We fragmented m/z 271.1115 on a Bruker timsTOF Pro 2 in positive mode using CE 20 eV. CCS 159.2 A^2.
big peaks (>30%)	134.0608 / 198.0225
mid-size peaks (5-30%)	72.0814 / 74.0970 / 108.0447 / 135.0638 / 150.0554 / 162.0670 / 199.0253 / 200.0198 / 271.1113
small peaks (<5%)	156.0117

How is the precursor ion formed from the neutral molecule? [M+H]+. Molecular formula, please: C12H18N2O3S. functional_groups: amide, sulfonamide, benzene ring. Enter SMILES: CCN(CC)S(=O)(=O)c1ccc(NC(C)=O)cc1.
